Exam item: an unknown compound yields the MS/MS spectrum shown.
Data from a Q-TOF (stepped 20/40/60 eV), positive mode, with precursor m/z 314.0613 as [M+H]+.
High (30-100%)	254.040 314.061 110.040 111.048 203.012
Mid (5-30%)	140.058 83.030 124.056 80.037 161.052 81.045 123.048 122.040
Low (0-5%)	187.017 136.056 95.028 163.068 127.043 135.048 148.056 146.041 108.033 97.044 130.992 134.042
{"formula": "C12H12FN3O4S", "smiles": "COC(=O)Cn1cc(S(=O)(=O)Nc2ccc(F)cc2)cn1"}
